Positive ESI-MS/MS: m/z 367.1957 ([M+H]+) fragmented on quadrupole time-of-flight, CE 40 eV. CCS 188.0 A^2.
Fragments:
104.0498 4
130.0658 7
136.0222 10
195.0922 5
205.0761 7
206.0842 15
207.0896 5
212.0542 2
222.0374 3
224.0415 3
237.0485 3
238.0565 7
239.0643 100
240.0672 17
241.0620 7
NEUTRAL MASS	366.1878
PRECURSOR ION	C21H27N4S+
FRAGMENTS	239.0643 C14H11N2S+, 238.0565 C14H10N2S+, 237.0485 C14H9N2S+, 224.0415 C13H8N2S+, 206.0842 C14H10N2+, 195.0922 C13H11N2+
FORMULA	C21H26N4S
RDBE	11
GROUPS	secondary amine, tertiary amine, benzene ring, piperidine, thiophene, pyrazole
SMILES	CCN1CCC(NCc2cn(-c3ccccc3)nc2-c2cccs2)CC1
